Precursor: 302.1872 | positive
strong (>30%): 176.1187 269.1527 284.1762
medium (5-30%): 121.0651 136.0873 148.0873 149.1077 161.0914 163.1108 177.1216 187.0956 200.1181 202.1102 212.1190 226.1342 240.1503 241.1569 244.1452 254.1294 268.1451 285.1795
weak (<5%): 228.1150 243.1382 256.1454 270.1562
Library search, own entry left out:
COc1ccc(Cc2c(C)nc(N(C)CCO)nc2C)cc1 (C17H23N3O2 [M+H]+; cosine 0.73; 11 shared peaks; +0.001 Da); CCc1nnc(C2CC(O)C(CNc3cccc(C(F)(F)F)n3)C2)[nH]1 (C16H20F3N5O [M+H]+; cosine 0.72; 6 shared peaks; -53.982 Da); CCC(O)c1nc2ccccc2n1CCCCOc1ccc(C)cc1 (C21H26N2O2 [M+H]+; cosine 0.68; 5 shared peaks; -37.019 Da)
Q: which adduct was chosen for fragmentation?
[M+H]+
What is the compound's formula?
C17H23N3O2
Identify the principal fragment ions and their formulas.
284.1762 C17H22N3O+, 269.1527 C16H19N3O+, 268.1451 C16H18N3O+, 240.1503 C15H18N3+, 176.1187 C10H14N3+, 149.1077 C9H13N2+, 136.0873 C7H10N3+, 121.0651 C8H9O+
Neutral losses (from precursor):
H2O (water) to 284.1762
Propose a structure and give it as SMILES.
COc1ccc(Cc2c(C)nc(NCC(C)O)nc2C)cc1
MS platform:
Bruker timsTOF Pro 2
Energy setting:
40 eV
Collision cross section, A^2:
176.5
